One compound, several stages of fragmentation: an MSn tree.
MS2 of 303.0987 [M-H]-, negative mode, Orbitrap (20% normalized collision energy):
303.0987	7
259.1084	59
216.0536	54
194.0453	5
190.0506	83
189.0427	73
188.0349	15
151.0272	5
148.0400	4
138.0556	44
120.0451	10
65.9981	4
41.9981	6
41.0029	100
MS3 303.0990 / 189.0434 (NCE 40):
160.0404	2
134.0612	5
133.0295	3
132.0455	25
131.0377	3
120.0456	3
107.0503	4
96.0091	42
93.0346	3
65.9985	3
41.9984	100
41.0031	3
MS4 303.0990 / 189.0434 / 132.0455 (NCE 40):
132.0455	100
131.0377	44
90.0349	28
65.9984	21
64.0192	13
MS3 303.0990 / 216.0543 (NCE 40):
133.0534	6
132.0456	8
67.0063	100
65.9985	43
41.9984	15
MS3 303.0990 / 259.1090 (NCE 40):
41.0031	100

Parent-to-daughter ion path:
C15H15N2O5-, minus C5H8NO2 gives C10H7NO3-, minus C2HO2 gives C8H6NO-
C15H15N2O5-, minus C4H7O2 gives C11H8N2O3-
C15H15N2O5-, minus CO2 gives C14H15N2O3-
Composition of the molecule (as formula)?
C15H16N2O5
Give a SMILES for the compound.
O=C(O)C1c2ccoc2CCN1C(=O)c1cc(C(C)C)no1
